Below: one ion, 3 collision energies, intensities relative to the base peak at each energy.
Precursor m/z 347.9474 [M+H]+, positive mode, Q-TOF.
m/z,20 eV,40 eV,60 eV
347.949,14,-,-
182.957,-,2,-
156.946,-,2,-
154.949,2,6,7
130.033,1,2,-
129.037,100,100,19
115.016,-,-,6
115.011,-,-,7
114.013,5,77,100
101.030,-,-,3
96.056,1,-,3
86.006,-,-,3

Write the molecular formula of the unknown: C10H10BrN3O2S2. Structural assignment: CSc1c[nH]nc1NS(=O)(=O)c1ccc(Br)cc1.
